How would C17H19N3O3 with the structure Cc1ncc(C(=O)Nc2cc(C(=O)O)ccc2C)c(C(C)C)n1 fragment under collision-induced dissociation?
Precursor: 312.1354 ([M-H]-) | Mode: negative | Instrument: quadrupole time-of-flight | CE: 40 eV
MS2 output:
M/Z,norm. int.,ion
135.093,1.00,C8H11N2-
132.046,0.77,C8H6NO-
176.035,0.25,C9H6NO3-
107.062,0.19,
106.067,0.07,C7H8N-
CCS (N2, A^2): 178.8
